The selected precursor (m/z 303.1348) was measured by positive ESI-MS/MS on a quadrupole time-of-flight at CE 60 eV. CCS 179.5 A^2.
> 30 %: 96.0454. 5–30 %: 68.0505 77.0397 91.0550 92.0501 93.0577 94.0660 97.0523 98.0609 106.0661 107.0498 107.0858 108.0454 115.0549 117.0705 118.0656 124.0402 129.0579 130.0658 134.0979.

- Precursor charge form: [M+H]+
- What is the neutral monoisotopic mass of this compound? 302.1267
- Parent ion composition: C16H19N2O4+
- Assign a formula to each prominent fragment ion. 98.0609 C5H8NO+, 96.0454 C5H6NO+, 68.0505 C4H6N+
- Assign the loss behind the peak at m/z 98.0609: C11H11NO3
- Are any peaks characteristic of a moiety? 77.0397 = phenyl
- Chemical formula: C16H18N2O4
- Annotated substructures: carboxylic acid; amide; benzene ring
- Write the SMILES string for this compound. Cc1nc(C)c(C(=O)Nc2ccc(C(C)(C)C(=O)O)cc2)o1
- What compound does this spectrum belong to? 2-[4-(2,4-dimethyl-1,3-oxazole-5-amido)phenyl]-2-methylpropanoic acid
